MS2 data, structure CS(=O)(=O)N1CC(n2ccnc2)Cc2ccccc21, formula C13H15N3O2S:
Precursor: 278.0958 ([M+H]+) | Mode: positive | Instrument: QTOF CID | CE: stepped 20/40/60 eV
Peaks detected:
> 30 % | 130.0656 [C9H8N+]
5–30 % | 77.0388 [C6H5+],103.0544 [C8H7+],132.0808 [C9H10N+],169.0767 [C11H9N2+],199.1110 [C12H13N3+],210.0589 [C10H12NO2S+],278.0966 [C13H16N3O2S+]
≤ 5 % | 117.0575 [C8H7N+],128.0496 [C9H6N+]
CCS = 155.0
